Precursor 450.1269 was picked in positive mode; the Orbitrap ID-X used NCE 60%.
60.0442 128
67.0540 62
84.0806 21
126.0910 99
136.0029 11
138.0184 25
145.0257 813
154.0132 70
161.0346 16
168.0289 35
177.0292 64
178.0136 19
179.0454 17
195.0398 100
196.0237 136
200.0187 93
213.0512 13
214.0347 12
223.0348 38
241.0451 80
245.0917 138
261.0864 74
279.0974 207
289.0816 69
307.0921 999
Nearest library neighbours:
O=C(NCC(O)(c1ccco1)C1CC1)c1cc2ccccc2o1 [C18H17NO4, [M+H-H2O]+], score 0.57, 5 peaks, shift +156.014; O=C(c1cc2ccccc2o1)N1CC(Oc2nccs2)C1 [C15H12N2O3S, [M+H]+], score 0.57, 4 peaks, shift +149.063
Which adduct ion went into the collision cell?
[M+H]+
Which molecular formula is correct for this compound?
C21H18F3N3O5
Major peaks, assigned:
245.0917 C13H13N2O3+, 195.0398 C8H7N2O4+, 60.0442 C2H6NO+
Detected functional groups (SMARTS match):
amide, lactam, benzene ring, pyridine, aryl fluoride
Structure, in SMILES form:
O=C(NCc1c(F)cc(F)cc1F)c1cn2c(c(O)c1=O)C(=O)N1C3CCC(C3)OC1C2
Which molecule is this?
Bictegravir
